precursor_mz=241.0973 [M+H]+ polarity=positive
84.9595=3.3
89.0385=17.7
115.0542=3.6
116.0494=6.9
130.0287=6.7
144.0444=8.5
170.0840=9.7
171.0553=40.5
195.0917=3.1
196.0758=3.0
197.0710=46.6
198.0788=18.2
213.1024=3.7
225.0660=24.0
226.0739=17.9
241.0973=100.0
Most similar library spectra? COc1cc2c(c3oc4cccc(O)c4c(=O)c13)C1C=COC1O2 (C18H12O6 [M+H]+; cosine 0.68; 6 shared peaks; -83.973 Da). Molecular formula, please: C14H12N2O2. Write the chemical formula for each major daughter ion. 226.0739 C13H10N2O2+, 225.0660 C13H9N2O2+, 198.0788 C12H10N2O+, 197.0710 C12H9N2O+, 171.0553 C10H7N2O+. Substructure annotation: ketone; benzene ring; imidazole. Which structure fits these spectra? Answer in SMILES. CC(C)c1nc2c([nH]1)C(=O)C(=O)c1ccccc1-2. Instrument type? Orbitrap ID-X, MSn scans merged into one pseudo-MS2. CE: NCE 20/40/45/60 merged.
